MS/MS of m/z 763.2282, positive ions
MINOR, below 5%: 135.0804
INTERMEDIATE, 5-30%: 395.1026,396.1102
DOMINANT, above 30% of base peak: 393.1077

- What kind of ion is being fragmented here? [2M+Na]+
- Neutral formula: C19H19ClN4O2
- Best-matching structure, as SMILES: COc1ccccc1C(C)NC(=O)c1nn(-c2cccc(Cl)c2)nc1C
- Instrument: Bruker timsTOF Pro 2
- Collision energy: 60 eV
- CCS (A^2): 273.2
